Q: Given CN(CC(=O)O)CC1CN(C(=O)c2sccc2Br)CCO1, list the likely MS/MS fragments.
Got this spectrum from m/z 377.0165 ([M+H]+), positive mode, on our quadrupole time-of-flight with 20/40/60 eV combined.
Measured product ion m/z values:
(81.9877,0.03)
(82.0657,0.02)
(100.0762,0.02)
(102.0551,0.02)
(128.0709,0.14)
(160.9056,0.03)
(188.9003,1.00)
(232.9269,0.08)
(287.9691,0.11)
(331.0125,0.05)
(377.0170,0.51)
Collision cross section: 169.4
